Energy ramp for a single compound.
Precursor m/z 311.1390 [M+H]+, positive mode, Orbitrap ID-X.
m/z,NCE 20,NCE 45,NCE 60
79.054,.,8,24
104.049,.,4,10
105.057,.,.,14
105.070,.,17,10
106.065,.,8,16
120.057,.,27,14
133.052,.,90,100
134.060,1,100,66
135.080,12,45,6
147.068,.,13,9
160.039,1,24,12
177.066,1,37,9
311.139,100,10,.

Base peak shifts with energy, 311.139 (C18H19N2O3+) first, then 133.052 (C8H7NO+) at the top of the ramp.
Fragments	177.066 C9H9N2O2+, 160.039 C9H6NO2+, 147.068 C9H9NO+, 135.080 C9H11O+, 134.060 C8H8NO+, 133.052 C8H7NO+, 120.057 C8H8O+, 106.065 C7H8N+
Formula	C18H18N2O3
Smiles	COc1ccc(CCNC(=O)c2cc3nc(C)ccc3o2)cc1
